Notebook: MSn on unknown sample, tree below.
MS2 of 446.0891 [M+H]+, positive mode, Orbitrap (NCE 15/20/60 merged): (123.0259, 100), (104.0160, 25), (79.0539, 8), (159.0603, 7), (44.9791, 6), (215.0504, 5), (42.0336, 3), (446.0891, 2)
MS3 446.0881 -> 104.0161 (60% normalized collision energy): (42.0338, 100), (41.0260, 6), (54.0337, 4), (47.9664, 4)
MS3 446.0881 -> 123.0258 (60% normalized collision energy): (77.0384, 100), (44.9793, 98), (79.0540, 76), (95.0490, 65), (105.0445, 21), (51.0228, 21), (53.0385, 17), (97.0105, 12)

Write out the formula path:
C22H21FNO4S2+ -(C19H15FO3S)-> C3H6NOS+
C22H21FNO4S2+ -(C15H14FNO4S)-> C7H7S+
Question: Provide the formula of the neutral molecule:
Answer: C22H20FNO4S2
Question: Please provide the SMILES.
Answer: O=C(c1cccc(Oc2ccc(F)cc2)c1)N1CCC(c2cccs2)S(=O)(=O)CC1
